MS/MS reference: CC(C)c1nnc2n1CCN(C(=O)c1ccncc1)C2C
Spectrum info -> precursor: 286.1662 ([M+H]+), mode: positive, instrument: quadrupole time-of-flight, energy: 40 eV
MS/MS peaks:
m/z  Intensity  Ion
78.0348  9  C5H4N+
96.0563  11  C4H6N3+
106.0293  21  C6H4NO+
121.0765  13  C7H9N2+
122.0723  13  C6H8N3+
123.0796  27
138.1032  100  C7H12N3+
149.0715  9  C8H9N2O+
165.1140  21  C8H13N4+
175.0875  6  C10H11N2O+
286.1665  4  C15H20N5O+
Collision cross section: 171.7
